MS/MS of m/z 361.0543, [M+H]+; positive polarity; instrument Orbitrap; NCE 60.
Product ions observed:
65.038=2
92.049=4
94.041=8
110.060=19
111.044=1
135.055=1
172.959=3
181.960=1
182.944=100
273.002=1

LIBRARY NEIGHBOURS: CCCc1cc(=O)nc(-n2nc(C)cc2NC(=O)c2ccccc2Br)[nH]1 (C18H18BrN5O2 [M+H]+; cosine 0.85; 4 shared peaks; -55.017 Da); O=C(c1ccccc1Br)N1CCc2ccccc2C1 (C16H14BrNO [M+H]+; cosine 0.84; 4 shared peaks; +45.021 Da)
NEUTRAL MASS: 360.0473
FORMULA: C17H17BrN2O2
FRAGMENTS: 182.944 C7H4BrO+, 92.049 C6H6N+
CLASS: Anilides
SMILES: CCCC(=O)Nc1cccc(NC(=O)c2ccccc2Br)c1
